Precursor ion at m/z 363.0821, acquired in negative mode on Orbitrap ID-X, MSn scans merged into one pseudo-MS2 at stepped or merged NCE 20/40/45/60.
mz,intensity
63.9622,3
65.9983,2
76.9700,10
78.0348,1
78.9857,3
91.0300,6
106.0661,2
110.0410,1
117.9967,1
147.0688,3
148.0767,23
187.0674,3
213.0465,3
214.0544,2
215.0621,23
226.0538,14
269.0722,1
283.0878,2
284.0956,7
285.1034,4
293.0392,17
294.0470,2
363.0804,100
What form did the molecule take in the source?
[M-H]-
Neutral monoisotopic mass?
364.0893
Formulas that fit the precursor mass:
C17H17FN2O4S (+0.2 ppm), C17H23ClF2S2 (-1.1 ppm), C10H23ClFN4O3PS (-2.0 ppm), C12H18ClFN6O2S (+2.5 ppm), C10H14F6N6S (-3.0 ppm); 70 CHNOPSFCl formulas within 5 ppm
Which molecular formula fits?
C17H17FN2O4S
Identify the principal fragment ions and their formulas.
284.0956 C16H13FN2O2-, 226.0538 C10H12NO3S-, 215.0621 C12H8FN2O-, 148.0767 C9H10NO-, 76.9700 CHO2S-
Structural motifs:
lactam; aniline nitrogen; sulfonamide; benzene ring; aryl fluoride
Assigned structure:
CC1(C)Oc2cc(NS(C)(=O)=O)ccc2N(c2ccc(F)cc2)C1=O
